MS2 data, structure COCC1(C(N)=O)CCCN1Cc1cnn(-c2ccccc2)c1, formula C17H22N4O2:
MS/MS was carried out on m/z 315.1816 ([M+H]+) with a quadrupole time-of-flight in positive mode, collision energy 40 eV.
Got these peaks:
30-100% at m/z 157.0765.
5-30% at m/z 128.0498, 130.0655.
0-5% at m/z 77.0384, 103.0545, 104.0496, 117.0576, 140.0501, 142.0529, 156.0684.
Collision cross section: 178.6
